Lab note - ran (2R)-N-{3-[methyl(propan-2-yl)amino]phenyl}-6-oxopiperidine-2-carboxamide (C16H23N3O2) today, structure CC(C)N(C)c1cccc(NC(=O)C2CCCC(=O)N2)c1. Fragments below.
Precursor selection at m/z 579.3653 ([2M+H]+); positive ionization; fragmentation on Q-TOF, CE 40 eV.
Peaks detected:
small peaks (<5%): 165.140; 98.060
mid-size peaks (5-30%): 123.092
big peaks (>30%): 290.187; 248.140
Collision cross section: 235.1
